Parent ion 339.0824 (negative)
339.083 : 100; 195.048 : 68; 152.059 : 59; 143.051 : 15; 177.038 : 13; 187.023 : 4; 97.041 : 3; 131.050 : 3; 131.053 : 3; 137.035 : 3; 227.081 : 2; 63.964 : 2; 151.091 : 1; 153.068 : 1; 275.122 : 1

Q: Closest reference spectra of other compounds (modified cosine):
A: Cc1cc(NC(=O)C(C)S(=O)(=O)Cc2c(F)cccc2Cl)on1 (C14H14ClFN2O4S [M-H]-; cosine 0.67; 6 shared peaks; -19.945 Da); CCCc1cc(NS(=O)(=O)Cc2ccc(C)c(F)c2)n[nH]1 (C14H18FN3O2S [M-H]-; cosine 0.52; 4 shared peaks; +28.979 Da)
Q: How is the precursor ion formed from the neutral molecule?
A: [M-H]-
Q: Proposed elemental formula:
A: C15H17FN2O4S
Q: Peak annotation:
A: 195.048 C10H11O2S-, 177.038 C10H9OS-, 152.059 C7H8N2O2-
Q: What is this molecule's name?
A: 2-[1-(2-fluorophenyl)ethanesulfonyl]-N-(3-methyl-1,2-oxazol-5-yl)propanamide
Q: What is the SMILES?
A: Cc1cc(NC(=O)C(C)S(=O)(=O)C(C)c2ccccc2F)on1
Q: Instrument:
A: Bruker timsTOF Pro 2
Q: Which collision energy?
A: 20 eV
Q: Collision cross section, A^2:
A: 176.4
